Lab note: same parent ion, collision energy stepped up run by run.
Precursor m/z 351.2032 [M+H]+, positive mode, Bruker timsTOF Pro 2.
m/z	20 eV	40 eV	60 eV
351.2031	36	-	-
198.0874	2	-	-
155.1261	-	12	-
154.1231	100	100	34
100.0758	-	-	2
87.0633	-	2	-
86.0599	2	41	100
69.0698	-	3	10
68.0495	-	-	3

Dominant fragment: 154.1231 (C9H16NO+) at low energy, 86.0599 (C4H8NO+) at high energy.
Suggest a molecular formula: C17H26N4O4. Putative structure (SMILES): Cc1noc(COC2CN(C(=O)C3COCCN3CC3CCC3)C2)n1.
